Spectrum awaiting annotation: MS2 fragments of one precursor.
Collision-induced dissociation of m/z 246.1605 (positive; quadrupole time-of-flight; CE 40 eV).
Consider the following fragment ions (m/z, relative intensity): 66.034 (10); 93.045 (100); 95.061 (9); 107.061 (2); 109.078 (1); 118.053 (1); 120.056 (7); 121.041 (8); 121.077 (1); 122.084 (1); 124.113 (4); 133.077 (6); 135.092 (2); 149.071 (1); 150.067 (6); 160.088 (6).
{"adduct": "[M+H]+", "formula": "C14H19N3O", "smiles": "Cc1cnc(C(=O)N(C2CCCC2)C2CC2)cn1"}
